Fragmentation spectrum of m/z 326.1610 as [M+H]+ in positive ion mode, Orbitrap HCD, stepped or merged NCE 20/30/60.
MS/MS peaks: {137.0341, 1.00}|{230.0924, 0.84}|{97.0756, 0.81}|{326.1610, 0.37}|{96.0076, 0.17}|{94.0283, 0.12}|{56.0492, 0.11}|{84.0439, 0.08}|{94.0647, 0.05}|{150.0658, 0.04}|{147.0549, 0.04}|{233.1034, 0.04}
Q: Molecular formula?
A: C17H19N5O2
Q: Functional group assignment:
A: amide, urea, benzene ring, pyrazole
Q: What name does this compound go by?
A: 4-(1,3-dimethyl-1H-pyrazol-4-yl)-6-methyl-2-oxo-N-phenyl-1,2,3,4-tetrahydro-5-pyrimidinecarboxamide
Q: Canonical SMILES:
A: CC1=C(C(=O)Nc2ccccc2)C(c2cn(C)nc2C)NC(=O)N1
